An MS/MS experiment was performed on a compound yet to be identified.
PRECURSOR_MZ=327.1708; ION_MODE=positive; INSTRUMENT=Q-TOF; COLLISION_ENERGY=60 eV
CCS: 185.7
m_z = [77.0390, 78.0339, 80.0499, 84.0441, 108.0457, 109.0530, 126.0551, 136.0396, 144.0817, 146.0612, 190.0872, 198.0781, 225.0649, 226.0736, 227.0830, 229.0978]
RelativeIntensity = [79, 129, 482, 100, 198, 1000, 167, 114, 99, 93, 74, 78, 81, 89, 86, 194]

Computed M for [M+H]+: 327.1708 - 1.0073 = 326.1635
Formula: C19H22N2O3, +1.5 ppm, RDBE 10 (one of 39 candidates at 10 ppm).
Fragment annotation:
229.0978 C13H13N2O2+, loss of C6H10O
109.0530 C6H7NO+, loss of C13H16NO2
108.0457 C6H6NO+, loss of C13H17NO2
80.0499 C5H6N+, loss of C14H17NO3
78.0339 C5H4N+, loss of C14H19NO3
Substructures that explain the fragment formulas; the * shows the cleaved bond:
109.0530 *c1ccn(C)c(=O)c1
108.0457 *c1ccn(C)c(=O)c1
What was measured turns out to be Cc1c(NC(=O)c2ccn(C)c(=O)c2)cccc1OC1CCCC1, i.e. C19H22N2O3.
